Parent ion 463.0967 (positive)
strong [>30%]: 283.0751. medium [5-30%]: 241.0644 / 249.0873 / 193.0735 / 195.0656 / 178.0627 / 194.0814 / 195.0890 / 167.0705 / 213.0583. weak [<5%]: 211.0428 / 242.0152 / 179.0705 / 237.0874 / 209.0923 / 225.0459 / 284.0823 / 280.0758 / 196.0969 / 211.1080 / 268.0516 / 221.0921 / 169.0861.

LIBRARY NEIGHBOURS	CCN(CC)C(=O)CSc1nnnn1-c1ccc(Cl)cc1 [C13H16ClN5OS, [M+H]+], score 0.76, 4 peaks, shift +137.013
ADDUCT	[M+H]+
CANDIDATE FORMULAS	C13H22F3N6O3PS2 (+2.1 ppm), C21H17ClF2N4O4 (-2.6 ppm), C17H26F3O5PS2 (-3.7 ppm), C19H19ClN6O4S (+3.7 ppm); 206 CHNOPSFCl formulas within 5 ppm
FORMULA	C19H19ClN6O4S
PRECURSOR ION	C19H20ClN6O4S+
GROUPS	amide, methoxy, thioether, benzene ring, aryl chloride
SMILES	COc1ccc(C=NNC(=O)CSc2nnnn2-c2ccc(Cl)cc2)c(OC)c1OC
INSTRUMENT	Orbitrap ID-X
COLLISION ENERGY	NCE 20
